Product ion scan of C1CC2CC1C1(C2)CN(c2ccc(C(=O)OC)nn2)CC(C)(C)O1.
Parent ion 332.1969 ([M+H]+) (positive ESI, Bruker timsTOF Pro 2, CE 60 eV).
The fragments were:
# >30%
79.0549; 77.0393; 91.0547
# 5-30%
93.0702; 94.0292; 272.1649; 192.0777; 105.0706; 107.0860; 230.0933; 118.0664
Ion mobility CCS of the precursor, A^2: 182.0
